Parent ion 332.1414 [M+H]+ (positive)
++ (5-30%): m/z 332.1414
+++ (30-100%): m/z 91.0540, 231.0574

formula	C19H22ClNO2
diagnostic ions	91.0540 = benzyl/tropylium
groups	secondary amine; benzene ring; aryl chloride
smiles	c1cc(CNCC2CCCO2)cc(Cl)c1OCc1ccccc1
instrument	Orbitrap ID-X
collision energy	NCE 15%
